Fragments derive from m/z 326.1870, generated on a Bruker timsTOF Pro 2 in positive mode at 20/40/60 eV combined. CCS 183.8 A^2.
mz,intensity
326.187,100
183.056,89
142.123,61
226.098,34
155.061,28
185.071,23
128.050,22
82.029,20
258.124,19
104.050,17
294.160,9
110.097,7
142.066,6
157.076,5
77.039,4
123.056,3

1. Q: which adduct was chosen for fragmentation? [M+H]+
2. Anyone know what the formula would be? C19H23N3O2
3. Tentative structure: COCCN(C(=O)c1cnc(-c2ccccc2)nc1)C1CCCC1
4. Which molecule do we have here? N-cyclopentyl-N-(2-methoxyethyl)-2-phenylpyrimidine-5-carboxamide
